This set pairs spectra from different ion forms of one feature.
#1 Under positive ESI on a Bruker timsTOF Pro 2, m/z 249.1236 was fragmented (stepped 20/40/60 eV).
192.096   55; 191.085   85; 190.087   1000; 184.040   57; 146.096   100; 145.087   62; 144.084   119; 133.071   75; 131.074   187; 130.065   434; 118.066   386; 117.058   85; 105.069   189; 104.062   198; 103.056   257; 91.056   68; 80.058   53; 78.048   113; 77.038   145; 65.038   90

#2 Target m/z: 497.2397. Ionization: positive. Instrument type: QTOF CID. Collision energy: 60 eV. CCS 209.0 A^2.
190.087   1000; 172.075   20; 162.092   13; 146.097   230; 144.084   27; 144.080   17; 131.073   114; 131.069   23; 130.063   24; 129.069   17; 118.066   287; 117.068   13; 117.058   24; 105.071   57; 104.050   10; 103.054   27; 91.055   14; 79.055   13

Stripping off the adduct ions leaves 248.1163 from 249.1236 as [M+H]+, 248.1162 from 497.2397 as [2M+H]+.
Formula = C13H16N2O3
Fragments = from the [M+H]+ precursor, 190.087 C11H12NO2+; 130.065 C9H8N+; 118.066 C8H8N+; 104.062 C8H8+; 103.056 C8H7+
Smiles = c1cc(C(C)NC(C)=O)cc(N2CCOC2=O)c1
Name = N-{1-[3-(2-oxo-1,3-oxazolidin-3-yl)phenyl]ethyl}acetamide
